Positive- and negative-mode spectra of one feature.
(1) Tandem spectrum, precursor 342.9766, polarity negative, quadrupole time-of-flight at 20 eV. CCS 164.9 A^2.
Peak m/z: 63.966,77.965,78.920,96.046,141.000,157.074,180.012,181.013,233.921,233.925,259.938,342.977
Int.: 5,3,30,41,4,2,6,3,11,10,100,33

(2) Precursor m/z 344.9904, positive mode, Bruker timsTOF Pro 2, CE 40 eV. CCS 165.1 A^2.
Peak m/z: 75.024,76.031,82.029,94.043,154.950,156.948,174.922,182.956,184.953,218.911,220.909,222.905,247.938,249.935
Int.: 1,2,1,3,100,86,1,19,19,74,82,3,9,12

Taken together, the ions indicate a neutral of 343.9839 from 342.9766 as [M-H]-, 343.9831 from 344.9904 as [M+H]+.
State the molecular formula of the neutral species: C12H13BrN2O3S. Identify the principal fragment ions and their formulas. from the [M-H]- precursor, 259.938 C8H7BrNO2S-, 180.012 C8H6NO2S-, 141.000 C6H5O2S-, 96.046 C5H6NO-, 78.920 Br-. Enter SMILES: C#CCNC(=O)CCNS(=O)(=O)c1ccccc1Br.
